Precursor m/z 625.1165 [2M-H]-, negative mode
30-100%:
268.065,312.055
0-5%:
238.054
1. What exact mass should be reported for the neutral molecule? 313.0620
2. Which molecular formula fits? C13H15NO6S
3. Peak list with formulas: 312.055 C13H14NO6S-, 268.065 C12H14NO4S-
4. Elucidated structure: O=C(O)C1CCCN(S(=O)(=O)c2cccc3c2OCO3)C1
5. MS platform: Bruker timsTOF Pro 2
6. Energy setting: 40 eV
7. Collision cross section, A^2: 225.1
